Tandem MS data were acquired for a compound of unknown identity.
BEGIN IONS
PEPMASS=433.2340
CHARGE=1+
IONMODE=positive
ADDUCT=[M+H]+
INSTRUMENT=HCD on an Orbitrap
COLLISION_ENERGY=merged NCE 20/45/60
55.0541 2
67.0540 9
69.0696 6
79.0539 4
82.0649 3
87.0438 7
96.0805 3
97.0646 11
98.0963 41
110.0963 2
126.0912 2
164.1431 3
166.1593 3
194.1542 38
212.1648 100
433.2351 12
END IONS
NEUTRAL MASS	432.2260
FRAGMENTS	212.1648 C12H22NO2+, 194.1542 C12H20NO+, 98.0963 C6H12N+, 97.0646 C6H9O+, 67.0540 C5H7+
FORMULA	C23H32N2O6
RDBE	9
CLASS	Benzisoxazoles
SMILES	c1ccc2onc(OCC3CCN(CC4(O)CCOCC4)CC3)c2c1OC1CCOC1
